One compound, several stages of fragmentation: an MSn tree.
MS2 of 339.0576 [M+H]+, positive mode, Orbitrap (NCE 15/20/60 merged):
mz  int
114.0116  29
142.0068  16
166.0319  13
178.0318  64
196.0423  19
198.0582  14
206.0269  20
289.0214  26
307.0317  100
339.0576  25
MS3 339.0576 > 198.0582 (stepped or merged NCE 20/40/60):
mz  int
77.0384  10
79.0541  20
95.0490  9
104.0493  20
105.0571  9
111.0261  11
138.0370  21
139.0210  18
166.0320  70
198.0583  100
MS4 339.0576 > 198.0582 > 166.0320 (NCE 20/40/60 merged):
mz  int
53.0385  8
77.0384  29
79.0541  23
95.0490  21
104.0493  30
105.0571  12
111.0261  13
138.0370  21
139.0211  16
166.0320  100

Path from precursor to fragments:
C13H15N4O3S2+ -(C4H3N3OS)-> C9H12NO2S+ -(CH4O)-> C8H8NOS+
- Formula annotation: C13H14N4O3S2
- Connectivity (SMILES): COC(=O)c1c(NC(=O)CSc2ncn[nH]2)sc2c1CCC2
- Which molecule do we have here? methyl 2-{[(1H-1,2,4-triazol-3-ylsulfanyl)acetyl]amino}-5,6-dihydro-4H-cyclopenta[b]thiophene-3-carboxylate
